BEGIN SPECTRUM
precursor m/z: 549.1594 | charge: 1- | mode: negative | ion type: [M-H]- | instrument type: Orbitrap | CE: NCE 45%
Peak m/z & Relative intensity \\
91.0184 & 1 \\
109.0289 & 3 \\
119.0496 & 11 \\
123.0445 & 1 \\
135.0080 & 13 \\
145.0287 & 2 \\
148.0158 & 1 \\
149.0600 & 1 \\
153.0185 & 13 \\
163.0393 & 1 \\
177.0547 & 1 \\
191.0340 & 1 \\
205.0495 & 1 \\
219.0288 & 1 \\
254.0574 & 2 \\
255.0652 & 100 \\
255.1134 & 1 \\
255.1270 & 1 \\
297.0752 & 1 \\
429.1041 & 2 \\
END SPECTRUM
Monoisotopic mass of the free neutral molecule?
550.1686
Identify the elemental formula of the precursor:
C26H29O13-
For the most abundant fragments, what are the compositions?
255.0652 C15H11O4-; 153.0185 C7H5O4-; 135.0080 C7H3O3-; 119.0496 C8H7O-
Fragment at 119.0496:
C8H7O-
Interpret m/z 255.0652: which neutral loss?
C11H18O9
Empirical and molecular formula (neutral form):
C26H30O13
How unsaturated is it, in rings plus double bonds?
12
Assign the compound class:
Phenylpropanoids and polyketides / Flavonoids
NP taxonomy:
Shikimates and Phenylpropanoids > Flavonoids > Chalcones
Functional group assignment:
ketone; phenol; alcohol; glycoside; benzene ring
Give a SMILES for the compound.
O=C(C=Cc1ccc(O)cc1)c1ccc(OC2OC(CO)C(O)C(O)C2OC2OCC(O)(CO)C2O)cc1O
What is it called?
Licraside
